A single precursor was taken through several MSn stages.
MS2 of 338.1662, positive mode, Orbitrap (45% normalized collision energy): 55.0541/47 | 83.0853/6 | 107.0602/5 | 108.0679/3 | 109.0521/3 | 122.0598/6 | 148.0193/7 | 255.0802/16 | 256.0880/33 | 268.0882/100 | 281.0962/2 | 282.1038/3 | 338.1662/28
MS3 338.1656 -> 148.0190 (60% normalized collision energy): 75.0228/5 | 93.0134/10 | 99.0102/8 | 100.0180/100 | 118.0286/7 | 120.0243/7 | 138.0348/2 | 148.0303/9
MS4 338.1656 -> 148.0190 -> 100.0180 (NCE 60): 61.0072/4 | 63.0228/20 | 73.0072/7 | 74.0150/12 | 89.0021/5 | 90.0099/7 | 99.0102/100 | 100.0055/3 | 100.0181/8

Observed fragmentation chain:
C20H21FN3O+ -(C12H18N2)-> C8H3FNO+ -(CHFO)-> C7H2N+
adduct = [M+H]+
formula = C20H20FN3O
smiles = CC1CCCCN1c1ccc(NC(=O)c2ccc(C#N)cc2F)cc1
